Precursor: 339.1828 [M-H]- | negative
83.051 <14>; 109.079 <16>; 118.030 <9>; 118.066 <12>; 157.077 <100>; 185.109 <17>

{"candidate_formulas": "C11H26ClFN8O (-0.4 ppm), C19H24N4O2 (+0.4 ppm), C16H33FO2S2 (-1.5 ppm), C11H28N6O4S (+2.4 ppm); 36 CHNOPSFCl formulas within 10 ppm", "formula": "C19H24N4O2", "fragments": "185.109 C12H13N2-; 157.077 C10H9N2-; 109.079 C6H9N2-", "smiles": "C(C)c1cc(C(=O)Nc2cccc(CN3CCCCC3=O)c2)n(C)n1", "instrument": "Bruker timsTOF Pro 2", "collision_energy": "60 eV", "ccs": "194.2"}
